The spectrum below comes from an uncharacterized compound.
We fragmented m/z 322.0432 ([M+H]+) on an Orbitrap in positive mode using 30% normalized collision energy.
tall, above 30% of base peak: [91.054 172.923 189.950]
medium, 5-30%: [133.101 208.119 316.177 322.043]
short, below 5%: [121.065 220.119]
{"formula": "C15H16BrNO2", "smiles": "O=C(NCCCCc1ccccc1)c1ccc(Br)o1"}
